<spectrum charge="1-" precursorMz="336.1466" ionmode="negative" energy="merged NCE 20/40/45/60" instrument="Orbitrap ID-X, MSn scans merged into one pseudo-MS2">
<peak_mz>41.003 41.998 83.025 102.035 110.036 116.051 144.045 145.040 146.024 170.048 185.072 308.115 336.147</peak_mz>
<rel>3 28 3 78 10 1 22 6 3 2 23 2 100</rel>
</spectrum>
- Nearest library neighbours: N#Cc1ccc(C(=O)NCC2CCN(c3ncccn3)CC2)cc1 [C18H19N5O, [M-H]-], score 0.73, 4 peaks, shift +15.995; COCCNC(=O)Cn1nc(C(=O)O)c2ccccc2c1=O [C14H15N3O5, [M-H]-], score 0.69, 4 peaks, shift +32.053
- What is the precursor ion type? [M-H]-
- Formulas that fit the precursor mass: C18H19N5O2 (0.0 ppm), C14H24FNO7 (+0.6 ppm), C11H24F4N3O2P (-1.0 ppm), C12H24ClF4N3O (-1.6 ppm); 19 CHNOPSFCl formulas within 5 ppm
- What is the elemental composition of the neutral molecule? C18H19N5O2
- Top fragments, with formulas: 185.072 C11H9N2O-, 145.040 C8H5N2O-, 144.045 C9H6NO-, 110.036 C4H4N3O-, 102.035 C7H4N-, 41.998 CNO-
- Lost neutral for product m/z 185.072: C7H9N3O
- Any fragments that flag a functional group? 41.998 = cyanate
- Resolved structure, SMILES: CCOc1nccnc1N1CCC(NC(=O)c2ccc(C#N)cc2)C1
- Name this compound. 4-CYANO-N-[1-(3-ETHOXYPYRAZIN-2-YL)PYRROLIDIN-3-YL]BENZAMIDE
